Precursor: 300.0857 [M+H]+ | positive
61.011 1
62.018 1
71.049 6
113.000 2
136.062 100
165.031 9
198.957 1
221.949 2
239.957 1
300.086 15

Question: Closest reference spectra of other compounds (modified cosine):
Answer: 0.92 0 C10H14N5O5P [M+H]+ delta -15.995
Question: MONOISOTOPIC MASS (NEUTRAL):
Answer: 299.0783
Question: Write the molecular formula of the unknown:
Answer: C10H14N5O4P
Question: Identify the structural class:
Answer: Imidazopyrimidines / Purines and purine derivatives
Question: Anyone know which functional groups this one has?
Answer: imidazole, pyrimidine
Question: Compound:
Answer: Besifovir
Question: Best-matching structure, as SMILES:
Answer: Nc1ncc2ncn(CC3(OCP(=O)(O)O)CC3)c2n1
Question: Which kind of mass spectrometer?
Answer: Orbitrap ID-X
Question: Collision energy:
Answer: NCE 20%
